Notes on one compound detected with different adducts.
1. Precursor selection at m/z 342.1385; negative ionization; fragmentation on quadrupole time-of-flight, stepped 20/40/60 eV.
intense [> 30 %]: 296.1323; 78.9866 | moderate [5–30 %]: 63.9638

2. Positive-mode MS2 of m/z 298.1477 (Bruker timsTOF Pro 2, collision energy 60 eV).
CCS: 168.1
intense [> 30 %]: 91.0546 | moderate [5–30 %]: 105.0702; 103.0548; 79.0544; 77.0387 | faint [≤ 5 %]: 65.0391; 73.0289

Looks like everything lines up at 297.1403 from 342.1385 as [M+HCOO]-, 297.1404 from 298.1477 as [M+H]+ neutral.
- Give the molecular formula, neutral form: C15H23NO3S
- What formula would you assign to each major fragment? from the [M+H]+ precursor, 91.0546 C7H7+, 79.0544 C6H7+, 77.0387 C6H5+, 65.0391 C5H5+
- Compound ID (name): N-(2,2-dimethyl-3-phenylpropyl)-3-methanesulfonylpropanamide
- Best-matching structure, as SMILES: CC(C)(CNC(=O)CCS(C)(=O)=O)Cc1ccccc1
